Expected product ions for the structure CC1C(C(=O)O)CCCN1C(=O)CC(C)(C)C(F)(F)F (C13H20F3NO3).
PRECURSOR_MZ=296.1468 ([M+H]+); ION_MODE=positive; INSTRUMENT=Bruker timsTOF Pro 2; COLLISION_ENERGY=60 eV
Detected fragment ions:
126.092 16 C7H12NO+
105.051 6 C5H7F2+
98.097 100 C6H12N+
85.045 64 C5H6F+
82.065 7 C5H8N+
77.020 33 C3H3F2+
70.065 10 C4H8N+
65.039 6 C5H5+
